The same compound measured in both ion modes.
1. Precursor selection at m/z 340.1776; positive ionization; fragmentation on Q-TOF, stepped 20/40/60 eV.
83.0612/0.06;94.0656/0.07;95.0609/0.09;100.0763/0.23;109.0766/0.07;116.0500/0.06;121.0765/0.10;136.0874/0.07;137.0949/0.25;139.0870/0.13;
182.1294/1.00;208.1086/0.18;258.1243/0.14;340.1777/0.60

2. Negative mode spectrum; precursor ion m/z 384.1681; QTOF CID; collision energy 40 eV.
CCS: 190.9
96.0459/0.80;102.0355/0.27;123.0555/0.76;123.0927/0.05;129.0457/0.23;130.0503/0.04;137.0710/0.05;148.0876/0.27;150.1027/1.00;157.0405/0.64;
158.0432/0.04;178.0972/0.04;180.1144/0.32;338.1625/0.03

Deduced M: 339.1703 from 340.1776 as [M+H]+; 339.1699 from 384.1681 as [M+HCOO]-.
Formula	C18H21N5O2
Fragments	from the [M+HCOO]- precursor, 180.1144 C9H14N3O-; 157.0405 C9H5N2O-; 150.1027 C8H12N3-; 123.0555 C6H7N2O-; 96.0459 C5H6NO-
Smiles	Cn1cc(C2(C)CN(C(=O)NCc3cccc(C#N)c3)CCO2)cn1
